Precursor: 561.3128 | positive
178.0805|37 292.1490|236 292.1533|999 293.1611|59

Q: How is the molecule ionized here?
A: [2M+Na]+
Q: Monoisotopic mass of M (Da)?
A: 269.1627
Q: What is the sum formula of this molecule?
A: C14H23NO4
Q: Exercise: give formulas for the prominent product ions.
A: 292.1490 C14H23NNaO4+
Q: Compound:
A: 1-(2,2-dimethylcyclopropanecarbonyl)-4-(methoxymethyl)piperidine-4-carboxylic acid
Q: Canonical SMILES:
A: C1(COC)(C(=O)O)CCN(C(=O)C2CC2(C)C)CC1
Q: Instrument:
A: Bruker timsTOF Pro 2
Q: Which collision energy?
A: stepped 20/40/60 eV
Q: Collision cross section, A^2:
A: 232.2
